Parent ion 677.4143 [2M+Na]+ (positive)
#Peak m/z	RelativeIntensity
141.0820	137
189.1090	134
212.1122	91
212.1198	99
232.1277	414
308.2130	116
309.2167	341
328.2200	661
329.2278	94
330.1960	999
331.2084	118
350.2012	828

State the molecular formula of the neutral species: C17H27F2N3O. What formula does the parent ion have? C34H54F4N6NaO2+. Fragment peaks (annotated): 350.2012 C17H27F2N3NaO+, 308.2130 C17H27FN3O+, 212.1198 C10H15FN3O+, 141.0820 C7H10FN2+. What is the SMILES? CCN(C(=O)Cc1c(C)nn(C(F)F)c1C)C1CCCCC1C. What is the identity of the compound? 2-[1-(difluoromethyl)-3,5-dimethyl-1H-pyrazol-4-yl]-N-ethyl-N-(2-methylcyclohexyl)acetamide. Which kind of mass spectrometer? Bruker timsTOF Pro 2. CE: 60 eV. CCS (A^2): 256.4.
